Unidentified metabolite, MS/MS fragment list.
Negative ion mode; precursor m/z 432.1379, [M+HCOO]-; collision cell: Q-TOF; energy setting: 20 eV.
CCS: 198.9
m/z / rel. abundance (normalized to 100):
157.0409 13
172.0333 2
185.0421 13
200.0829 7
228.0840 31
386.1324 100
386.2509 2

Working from [M+HCOO]-: M = 432.1379 - 44.9982 = 387.1397 Da.
Accurate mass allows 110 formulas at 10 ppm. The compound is C20H19F2N3O3 (+0.6 ppm, 12 rings plus double bonds).
Main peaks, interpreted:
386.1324 C20H18F2N3O3-, loss of formic acid from the adduct (CH2O2)
228.0840 C11H12F2NO2-, loss of C10H8N2O3
200.0829 C11H10N3O-, loss of C10H10F2O4
185.0421 C9H7F2O2-, loss of C12H13N3O3
157.0409 C9H5N2O-, loss of C12H15F2NO4
Solution: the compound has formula C20H19F2N3O3 and SMILES c1cc(C#N)cc(CNC(=O)N2CCOC(c3cccc(OC(F)F)c3)C2)c1.
Stereochemical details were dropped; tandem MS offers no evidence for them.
